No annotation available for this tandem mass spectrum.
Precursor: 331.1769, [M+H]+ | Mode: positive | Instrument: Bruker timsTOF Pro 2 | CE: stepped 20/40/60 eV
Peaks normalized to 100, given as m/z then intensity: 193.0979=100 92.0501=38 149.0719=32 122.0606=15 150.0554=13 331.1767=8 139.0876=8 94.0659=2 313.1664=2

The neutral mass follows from [M+H]+ as 331.1769 - 1.0073 = 330.1696 Da.
39 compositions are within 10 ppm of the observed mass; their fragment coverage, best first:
C10H22N10OS -0.8 ppm, 100%
C17H22N4O3 +1.3 ppm, 100%
C13H18N10O +9.4 ppm, 100%
Explained-intensity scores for C17H22N4O3 and C13H18N10O are indistinguishable; the molecular formula is C17H22N4O3 (+1.3 ppm, RDBE 9).
The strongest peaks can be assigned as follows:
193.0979 C10H13N2O2+, loss of C7H10N2O
150.0554 C8H8NO2+, loss of C9H15N3O
149.0719 C8H9N2O+, loss of C9H14N2O2
139.0876 C7H11N2O+, loss of C10H12N2O2
122.0606 C7H8NO+, loss of C10H15N3O2
92.0501 C6H6N+, loss of C11H17N3O3
Which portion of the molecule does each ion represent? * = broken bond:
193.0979 *CCN(*)C(=O)c1ncc(C)cc1OC
150.0554 *C(=O)c1ncc(C)cc1OC
149.0719 *COCC(*)c1c(C)n[nH]c1C
139.0876 *OCC(*)c1c(C)n[nH]c1C
Identified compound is 3-(3,5-dimethyl-1H-pyrazol-4-yl)-4-(3-methoxy-5-methylpyridine-2-carbonyl)morpholine; C17H22N4O3; n1[nH]c(C)c(C2COCCN2C(=O)c2ncc(C)cc2OC)c1C
